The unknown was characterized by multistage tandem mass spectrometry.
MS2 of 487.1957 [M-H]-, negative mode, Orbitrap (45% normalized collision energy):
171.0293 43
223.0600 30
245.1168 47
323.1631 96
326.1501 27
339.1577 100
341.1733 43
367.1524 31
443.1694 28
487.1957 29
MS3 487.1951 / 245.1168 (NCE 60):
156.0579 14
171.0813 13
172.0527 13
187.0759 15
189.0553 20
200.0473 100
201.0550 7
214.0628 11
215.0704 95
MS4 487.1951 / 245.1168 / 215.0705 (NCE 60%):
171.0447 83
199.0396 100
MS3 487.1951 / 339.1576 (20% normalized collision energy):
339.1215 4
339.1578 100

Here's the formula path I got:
C26H31O9-, minus C11H14O6 gives C15H17O3-, minus C2H6 gives C13H11O3-
C26H31O9-, minus C5H8O5 gives C21H23O4-
Molecular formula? C26H32O9
Which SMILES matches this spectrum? C=C1CC2C3(C)C(=C(O)C(=O)C2(C)C2(C(=O)OC)C(=O)C(C)OC(=O)C12C)C(C)(C)C(=O)CC3O
